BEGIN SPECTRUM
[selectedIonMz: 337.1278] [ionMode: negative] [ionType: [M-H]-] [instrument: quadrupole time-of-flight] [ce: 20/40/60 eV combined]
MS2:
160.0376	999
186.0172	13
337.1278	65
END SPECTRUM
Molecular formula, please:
C16H17F3N4O
What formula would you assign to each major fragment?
160.0376 C7H5F3N-
Proposed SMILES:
C(F)(F)(F)c1cccc(CC(=O)Nc2c3c(nn2C)CCCC3)n1
Record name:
N-(2-methyl-4,5,6,7-tetrahydro-2H-indazol-3-yl)-2-[6-(trifluoromethyl)pyridin-2-yl]acetamide
